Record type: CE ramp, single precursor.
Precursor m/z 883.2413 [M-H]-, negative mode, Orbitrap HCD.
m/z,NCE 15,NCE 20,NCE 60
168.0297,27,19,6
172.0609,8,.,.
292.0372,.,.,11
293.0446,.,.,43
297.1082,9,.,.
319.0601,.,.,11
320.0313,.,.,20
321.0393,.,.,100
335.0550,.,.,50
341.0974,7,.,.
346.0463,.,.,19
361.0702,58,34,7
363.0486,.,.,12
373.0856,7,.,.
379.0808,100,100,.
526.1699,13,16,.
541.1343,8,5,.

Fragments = 526.1699 C27H28NO10-; 379.0808 C21H15O7-; 361.0702 C21H13O6-; 335.0550 C19H11O6-; 319.0601 C19H11O5-
Formula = C41H44N2O20
Name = Daun02
Smiles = COc1cccc2c1C(=O)c1c(O)c3c(c(O)c1C2=O)CC(O)(C(C)=O)CC3OC1CC(NC(=O)OCc2ccc(OC3OC(CO)C(O)C(O)C3O)c([N+](=O)[O-])c2)C(O)C(C)O1
